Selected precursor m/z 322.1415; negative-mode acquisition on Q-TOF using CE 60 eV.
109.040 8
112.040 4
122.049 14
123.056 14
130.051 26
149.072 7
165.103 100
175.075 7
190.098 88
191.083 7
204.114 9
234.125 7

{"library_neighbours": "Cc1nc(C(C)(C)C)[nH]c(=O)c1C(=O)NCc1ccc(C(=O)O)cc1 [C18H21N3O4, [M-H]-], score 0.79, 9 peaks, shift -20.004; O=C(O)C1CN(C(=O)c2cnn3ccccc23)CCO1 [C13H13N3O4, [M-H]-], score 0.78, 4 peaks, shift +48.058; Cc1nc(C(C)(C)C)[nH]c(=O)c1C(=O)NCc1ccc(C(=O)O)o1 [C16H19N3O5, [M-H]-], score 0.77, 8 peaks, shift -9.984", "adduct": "[M-H]-", "formula": "C15H21N3O5", "fragments": "204.114 C11H14N3O-, 190.098 C10H12N3O-, 165.103 C9H13N2O-, 130.051 C5H8NO3-, 109.040 C5H5N2O-", "smiles": "Cc1nc(C(C)(C)C)[nH]c(=O)c1C(=O)N1CCOC(C(=O)O)C1"}
